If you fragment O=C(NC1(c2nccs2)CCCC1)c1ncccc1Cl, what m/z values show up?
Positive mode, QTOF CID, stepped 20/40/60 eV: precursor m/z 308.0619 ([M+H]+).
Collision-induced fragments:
picco 86.0062: 16 C3H4NS+ / picco 98.0062: 3 C4H4NS+ / picco 111.9951: 9 C5H3ClN+ / picco 124.0217: 4 C6H6NS+ / picco 139.9900: 6 C6H3ClNO+ / picco 150.0375: 2 C8H8NS+ / picco 152.0535: 100 C8H10NS+ / picco 157.0166: 9 C6H6ClN2O+ / picco 308.0626: 3 C14H15ClN3OS+.
